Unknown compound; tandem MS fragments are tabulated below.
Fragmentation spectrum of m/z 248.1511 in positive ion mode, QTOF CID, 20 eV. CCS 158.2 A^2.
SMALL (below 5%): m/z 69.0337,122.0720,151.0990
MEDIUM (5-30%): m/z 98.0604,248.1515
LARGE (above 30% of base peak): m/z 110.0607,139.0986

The [M+H]+ assignment implies a neutral mass of 248.1511 - 1.0073 = 247.1438 Da.
Neutral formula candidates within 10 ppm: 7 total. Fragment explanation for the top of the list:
C12H17N5O +2.1 ppm, 100%
C9H18FN5O2 -2.5 ppm, 100%
C10H22N3O2P -4.6 ppm, 98%
C11H22ClN3O -5.3 ppm, 30%
Coverage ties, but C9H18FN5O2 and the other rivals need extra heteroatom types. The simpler C12H17N5O is right (+2.1 ppm; RDBE 7).
Major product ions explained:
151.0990 C7H11N4+, loss of C5H7NO
139.0986 C6H11N4+, loss of C6H7NO
110.0607 C6H8NO+, loss of C6H10N4
98.0604 C5H8NO+, loss of C7H10N4
Possible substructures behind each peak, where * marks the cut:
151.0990 *CNC1CCc2ncnn2C1
139.0986 *NC1CCc2ncnn2C1
110.0607 *Cc1nc(C)c(C)o1
98.0604 *c1nc(C)c(C)o1
Identified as Cc1nc(CNC2CCc3ncnn3C2)oc1C (molecular formula C12H17N5O).
